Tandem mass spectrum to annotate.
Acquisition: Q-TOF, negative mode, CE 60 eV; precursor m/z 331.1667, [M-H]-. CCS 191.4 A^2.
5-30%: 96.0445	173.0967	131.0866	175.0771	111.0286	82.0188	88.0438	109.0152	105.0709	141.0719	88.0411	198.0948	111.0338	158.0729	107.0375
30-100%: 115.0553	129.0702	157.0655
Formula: C18H24N2O4
Smiles: Cc1ccccc1C1CC1C(=O)N1CC(O)C(N(C)CC(=O)O)C1
Name: 2-{[(4R)-4-hydroxy-1-[2-(2-methylphenyl)cyclopropanecarbonyl]pyrrolidin-3-yl](methyl)amino}acetic acid
